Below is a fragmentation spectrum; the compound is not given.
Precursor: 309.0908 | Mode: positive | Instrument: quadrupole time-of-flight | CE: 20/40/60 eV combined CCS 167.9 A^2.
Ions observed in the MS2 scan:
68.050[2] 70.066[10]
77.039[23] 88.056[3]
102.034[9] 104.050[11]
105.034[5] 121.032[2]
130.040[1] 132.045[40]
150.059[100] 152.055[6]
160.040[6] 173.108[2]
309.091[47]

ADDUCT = [M+H]+
PRECURSOR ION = C14H17N2O4S+
DIAGNOSTIC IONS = 77.039 = phenyl; 70.066 = pyrrolinium (proline/pyrrolidine immonium)
FORMULA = C14H16N2O4S
RDBE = 8
GROUPS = amide, benzene ring, pyrrolidine
SMILES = c12ccccc1c(CC(=O)N1CCC(S(C)(=O)=O)C1)no2
